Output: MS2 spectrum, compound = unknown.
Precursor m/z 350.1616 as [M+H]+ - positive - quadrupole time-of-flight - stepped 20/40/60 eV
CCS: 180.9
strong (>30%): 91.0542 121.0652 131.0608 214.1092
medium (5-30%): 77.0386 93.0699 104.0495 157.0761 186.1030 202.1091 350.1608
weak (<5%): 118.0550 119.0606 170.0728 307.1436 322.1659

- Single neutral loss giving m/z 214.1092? C8H8O2
- Any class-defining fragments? 77.0386 = phenyl
- Assigned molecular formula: C19H19N5O2
- Present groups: amide; benzene ring
- What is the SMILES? Cc1ccc(OCC(=O)Nc2ccccc2-c2nnnn2C2CC2)cc1
